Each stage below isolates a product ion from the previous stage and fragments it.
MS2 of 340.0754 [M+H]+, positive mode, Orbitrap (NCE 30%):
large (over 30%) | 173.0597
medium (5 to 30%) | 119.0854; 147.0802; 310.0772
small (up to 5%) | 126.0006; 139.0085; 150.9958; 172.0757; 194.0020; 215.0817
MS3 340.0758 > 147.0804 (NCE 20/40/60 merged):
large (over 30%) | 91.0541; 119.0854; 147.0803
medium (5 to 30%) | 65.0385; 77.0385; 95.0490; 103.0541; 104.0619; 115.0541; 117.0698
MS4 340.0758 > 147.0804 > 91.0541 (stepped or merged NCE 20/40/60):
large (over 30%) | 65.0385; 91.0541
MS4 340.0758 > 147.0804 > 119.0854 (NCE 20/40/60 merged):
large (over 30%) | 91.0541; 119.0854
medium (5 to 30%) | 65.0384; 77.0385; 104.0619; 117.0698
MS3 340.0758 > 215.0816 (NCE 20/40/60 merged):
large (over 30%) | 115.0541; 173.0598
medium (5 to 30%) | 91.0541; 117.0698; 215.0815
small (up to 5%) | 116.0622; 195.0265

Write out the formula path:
C17H14N3O3S+ -(C7H3N3O2S)-> C10H11O+ -(C3H4O)-> C7H7+
C17H14N3O3S+ -(C7H3N3O2S)-> C10H11O+ -(CO)-> C9H11+
Question: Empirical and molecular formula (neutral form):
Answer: C17H13N3O3S
Question: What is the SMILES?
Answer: Cc1ccc2c(C)c(C(=O)Nc3nonc3-c3cccs3)oc2c1
Question: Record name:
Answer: 3,6-dimethyl-N-[4-(2-thienyl)-1,2,5-oxadiazol-3-yl]-1-benzofuran-2-carboxamide
